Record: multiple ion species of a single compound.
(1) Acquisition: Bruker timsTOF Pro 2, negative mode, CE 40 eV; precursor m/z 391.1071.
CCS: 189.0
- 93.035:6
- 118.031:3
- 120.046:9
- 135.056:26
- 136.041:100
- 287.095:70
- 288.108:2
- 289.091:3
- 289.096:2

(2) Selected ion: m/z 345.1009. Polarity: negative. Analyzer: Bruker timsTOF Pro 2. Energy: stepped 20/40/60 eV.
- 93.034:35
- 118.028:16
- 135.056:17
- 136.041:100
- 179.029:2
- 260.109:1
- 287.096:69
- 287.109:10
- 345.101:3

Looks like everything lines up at 346.1089 from 391.1071 as [M+HCOO]-, 346.1082 from 345.1009 as [M-H]- neutral.
What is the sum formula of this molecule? C18H19ClN2O3
MS2 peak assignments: from the [M-H]- precursor, 287.109 C17H18ClNO-, 136.041 C7H6NO2-, 118.028 C7H4NO-, 93.034 C6H5O-
Tentative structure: NC(=O)c1ccc(OCC(=O)NCCCc2ccc(Cl)cc2)cc1
